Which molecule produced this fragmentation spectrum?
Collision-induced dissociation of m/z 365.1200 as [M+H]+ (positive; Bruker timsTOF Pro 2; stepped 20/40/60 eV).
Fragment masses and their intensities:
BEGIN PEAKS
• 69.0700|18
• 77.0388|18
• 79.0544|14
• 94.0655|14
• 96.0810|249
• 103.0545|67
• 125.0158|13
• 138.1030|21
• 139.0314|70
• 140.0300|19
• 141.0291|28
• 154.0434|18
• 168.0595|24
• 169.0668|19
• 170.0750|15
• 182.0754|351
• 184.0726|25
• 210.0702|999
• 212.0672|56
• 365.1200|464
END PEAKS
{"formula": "C17H21ClN4OS", "groups": "amide; thioether; benzene ring; aryl chloride", "smiles": "O=C(CSc1nnc2n1CCCCC2)NCCc1ccc(Cl)cc1"}
